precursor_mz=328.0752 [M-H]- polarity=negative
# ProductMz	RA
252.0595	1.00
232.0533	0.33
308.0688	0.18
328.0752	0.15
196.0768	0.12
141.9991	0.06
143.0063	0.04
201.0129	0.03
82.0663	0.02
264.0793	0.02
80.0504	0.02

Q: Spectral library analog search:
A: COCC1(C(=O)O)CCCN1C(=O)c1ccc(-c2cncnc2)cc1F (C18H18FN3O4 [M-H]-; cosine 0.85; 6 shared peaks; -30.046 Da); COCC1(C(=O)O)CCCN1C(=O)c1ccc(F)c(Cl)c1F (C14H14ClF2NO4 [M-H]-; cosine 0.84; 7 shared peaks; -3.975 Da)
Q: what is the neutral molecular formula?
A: C15H17ClFNO4
Q: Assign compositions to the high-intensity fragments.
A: 308.0688 C15H15ClNO4-; 252.0595 C13H12ClFNO-; 232.0533 C13H11ClNO-; 143.0063 C7H5ClF-; 141.9991 C7H4ClF-
Q: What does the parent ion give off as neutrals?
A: FH (hydrogen fluoride) to 308.0688
Q: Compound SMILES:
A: COCC1(C(=O)O)CCCN1C(=O)c1ccc(C)c(Cl)c1F
Q: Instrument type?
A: Bruker timsTOF Pro 2
Q: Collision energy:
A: stepped 20/40/60 eV
Q: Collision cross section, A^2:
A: 171.2
